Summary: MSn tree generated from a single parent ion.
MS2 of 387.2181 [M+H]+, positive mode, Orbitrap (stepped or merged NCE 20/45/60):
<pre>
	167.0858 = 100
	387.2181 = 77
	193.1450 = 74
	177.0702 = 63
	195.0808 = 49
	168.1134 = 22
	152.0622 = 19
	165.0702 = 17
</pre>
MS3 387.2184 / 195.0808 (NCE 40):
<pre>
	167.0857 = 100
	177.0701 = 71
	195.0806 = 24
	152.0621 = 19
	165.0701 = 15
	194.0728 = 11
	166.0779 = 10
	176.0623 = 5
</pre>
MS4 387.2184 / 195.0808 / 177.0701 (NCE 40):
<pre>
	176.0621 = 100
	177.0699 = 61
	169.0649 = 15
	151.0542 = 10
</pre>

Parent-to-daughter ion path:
C24H27N4O+, minus C10H16N4 gives C14H11O+, minus H2O gives C14H9+
formula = C24H26N4O
smiles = O=C(C1CC1c1ccc2ccccc2c1)N1CCn2c(nnc2C2CCCC2)C1
